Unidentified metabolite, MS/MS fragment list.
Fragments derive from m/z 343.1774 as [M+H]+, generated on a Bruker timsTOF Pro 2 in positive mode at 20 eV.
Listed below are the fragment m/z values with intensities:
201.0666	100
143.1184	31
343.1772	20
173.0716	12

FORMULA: C18H22N4O3
SMILES: Cc1cccc2c(=O)n(CC(=O)N3CC(C(N)=O)CCC3C)cnc12
